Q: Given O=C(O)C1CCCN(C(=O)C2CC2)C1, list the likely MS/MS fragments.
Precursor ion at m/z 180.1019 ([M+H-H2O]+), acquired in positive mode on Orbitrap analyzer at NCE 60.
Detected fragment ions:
MZ	INTENSITY
41.0385	0.355
55.0541	0.057
56.0493	0.217
67.0540	0.076
69.0332	0.445
69.0696	0.114
84.0805	1.000
86.0034	0.067
112.0754	0.157
